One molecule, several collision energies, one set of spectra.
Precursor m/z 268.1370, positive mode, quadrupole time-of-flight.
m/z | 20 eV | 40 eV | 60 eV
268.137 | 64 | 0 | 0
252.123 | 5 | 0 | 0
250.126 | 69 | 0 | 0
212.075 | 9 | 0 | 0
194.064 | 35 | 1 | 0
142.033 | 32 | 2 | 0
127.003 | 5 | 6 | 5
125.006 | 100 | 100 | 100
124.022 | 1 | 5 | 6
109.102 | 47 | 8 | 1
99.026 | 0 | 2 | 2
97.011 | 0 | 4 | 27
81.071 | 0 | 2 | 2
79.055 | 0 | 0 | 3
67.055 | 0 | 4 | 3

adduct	[M+H]+
formula	C14H21NO2S
smiles	s1c(C)ccc1C(=O)NC1CC(C)(C)OC1(C)C
